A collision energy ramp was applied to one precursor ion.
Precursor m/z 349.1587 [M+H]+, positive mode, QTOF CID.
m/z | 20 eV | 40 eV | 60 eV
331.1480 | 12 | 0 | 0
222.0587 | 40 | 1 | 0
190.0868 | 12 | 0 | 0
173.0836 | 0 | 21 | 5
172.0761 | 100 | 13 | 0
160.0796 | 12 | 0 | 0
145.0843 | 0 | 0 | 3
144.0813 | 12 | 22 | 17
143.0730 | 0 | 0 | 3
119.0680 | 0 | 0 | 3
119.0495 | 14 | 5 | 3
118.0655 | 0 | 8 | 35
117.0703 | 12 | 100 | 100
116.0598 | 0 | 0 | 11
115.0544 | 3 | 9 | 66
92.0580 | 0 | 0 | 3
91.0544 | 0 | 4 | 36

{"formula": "C18H24N2O3S", "smiles": "Cc1ccc(-c2nc(CS(=O)C(C)C(=O)NC(C)(C)C)co2)cc1", "name": "N-tert-butyl-2-{[2-(4-methylphenyl)-1,3-oxazol-4-yl]methanesulfinyl}propanamide"}
